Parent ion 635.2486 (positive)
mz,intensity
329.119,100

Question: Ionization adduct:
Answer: [2M+Na]+
Question: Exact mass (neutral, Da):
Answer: 306.1292
Question: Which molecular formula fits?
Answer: C15H16F2N4O
Question: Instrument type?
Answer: Bruker timsTOF Pro 2
Question: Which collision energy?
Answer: 20 eV
Question: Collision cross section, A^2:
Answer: 241.0
